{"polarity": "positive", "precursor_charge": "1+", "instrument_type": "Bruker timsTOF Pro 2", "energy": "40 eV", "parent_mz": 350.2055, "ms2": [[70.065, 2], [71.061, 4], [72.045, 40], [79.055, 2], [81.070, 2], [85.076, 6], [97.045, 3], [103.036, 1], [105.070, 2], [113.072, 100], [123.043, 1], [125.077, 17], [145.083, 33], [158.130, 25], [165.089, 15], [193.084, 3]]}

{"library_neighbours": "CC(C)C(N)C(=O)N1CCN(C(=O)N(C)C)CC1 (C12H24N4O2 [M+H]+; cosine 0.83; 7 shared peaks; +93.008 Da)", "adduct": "[M+H]+", "formula": "C16H26F3N3O2", "fragments": "165.089 C8H12F3+; 158.130 C7H16N3O+; 145.083 C8H11F2+; 113.072 C5H9N2O+; 85.076 C4H9N2+; 72.045 C3H6NO+; 71.061 C3H7N2+", "smiles": "CN(C)C(=O)N1CCN(C(=O)CC2CCC(C(F)(F)F)CC2)CC1"}
